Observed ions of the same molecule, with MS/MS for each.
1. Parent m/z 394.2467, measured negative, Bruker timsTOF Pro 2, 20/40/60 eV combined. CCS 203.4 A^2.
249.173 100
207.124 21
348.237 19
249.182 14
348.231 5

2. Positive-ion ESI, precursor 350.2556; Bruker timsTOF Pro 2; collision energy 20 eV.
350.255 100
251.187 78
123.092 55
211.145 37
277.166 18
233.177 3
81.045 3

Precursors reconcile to 349.2485 from 394.2467 as [M+HCOO]-, 349.2483 from 350.2556 as [M+H]+.
Formula: C18H31N5O2
Note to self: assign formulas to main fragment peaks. from the [M+H]+ precursor, 277.166 C14H21N4O2+, 251.187 C13H23N4O+, 211.145 C11H19N2O2+, 123.092 C7H11N2+
Translate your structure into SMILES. CC(C)CNC(=O)N1CCCC(C(=O)NCc2ccn(C(C)C)n2)C1
